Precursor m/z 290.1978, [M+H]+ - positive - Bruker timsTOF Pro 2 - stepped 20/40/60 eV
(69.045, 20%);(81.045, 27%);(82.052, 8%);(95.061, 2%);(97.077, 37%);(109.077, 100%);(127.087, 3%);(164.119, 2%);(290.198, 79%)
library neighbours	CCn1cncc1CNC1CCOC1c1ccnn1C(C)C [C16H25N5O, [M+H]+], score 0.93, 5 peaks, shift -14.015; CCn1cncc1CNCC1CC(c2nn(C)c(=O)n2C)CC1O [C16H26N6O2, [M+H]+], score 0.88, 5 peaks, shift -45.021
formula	C15H23N5O
fragments	109.077 C6H9N2+, 97.077 C5H9N2+, 82.052 C4H6N2+, 81.045 C4H5N2+, 69.045 C3H5N2+
rdbe	7
smiles	CCn1cncc1CNC1CCOC1c1ccnn1CC
name	(2S,3S)-N-[(1-ethyl-1H-imidazol-5-yl)methyl]-2-(1-ethyl-1H-pyrazol-5-yl)oxolan-3-amine
